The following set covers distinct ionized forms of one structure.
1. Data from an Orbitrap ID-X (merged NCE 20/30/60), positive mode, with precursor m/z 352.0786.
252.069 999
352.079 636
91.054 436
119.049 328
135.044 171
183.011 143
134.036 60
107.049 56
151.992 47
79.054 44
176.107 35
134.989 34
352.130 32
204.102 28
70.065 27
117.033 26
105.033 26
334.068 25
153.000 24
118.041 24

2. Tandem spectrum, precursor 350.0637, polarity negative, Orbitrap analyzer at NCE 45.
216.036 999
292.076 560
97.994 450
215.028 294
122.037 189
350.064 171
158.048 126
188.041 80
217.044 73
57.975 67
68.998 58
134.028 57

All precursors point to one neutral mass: 351.0713 from 352.0786 as [M+H]+, 351.0710 from 350.0637 as [M-H]-.
{"formula": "C15H17N3O3S2", "fragments": "from the [M-H]- precursor, 217.044 C11H9N2OS-; 216.036 C11H8N2OS-; 215.028 C11H7N2OS-; 97.994 C3H2N2S-; 57.975 CNS-", "name": "4-methyl-3-(1-pyrrolidinylsulfonyl)-N-(1,3-thiazol-2-yl)benzamide", "smiles": "Cc1ccc(C(=O)Nc2nccs2)cc1S(=O)(=O)N1CCCC1"}
